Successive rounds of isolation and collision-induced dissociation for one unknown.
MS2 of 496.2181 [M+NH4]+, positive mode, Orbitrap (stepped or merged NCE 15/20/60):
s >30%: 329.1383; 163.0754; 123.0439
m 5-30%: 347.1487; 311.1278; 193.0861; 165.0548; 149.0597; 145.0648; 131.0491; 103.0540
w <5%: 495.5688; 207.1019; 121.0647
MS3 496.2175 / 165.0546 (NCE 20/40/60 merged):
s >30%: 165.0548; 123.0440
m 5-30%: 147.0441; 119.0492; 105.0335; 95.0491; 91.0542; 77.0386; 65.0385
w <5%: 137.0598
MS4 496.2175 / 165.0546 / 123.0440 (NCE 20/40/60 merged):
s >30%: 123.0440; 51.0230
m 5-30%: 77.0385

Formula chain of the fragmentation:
C24H34NO10+, minus C15H25NO7 gives C9H9O3+, minus C2H2O gives C7H7O2+
FORMULA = C24H30O10
SMILES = O=C(CCc1ccc(O)c(O)c1)CC(CCc1ccc(O)c(O)c1)OC1OCC(O)C(O)C1O
NAME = Oregonin
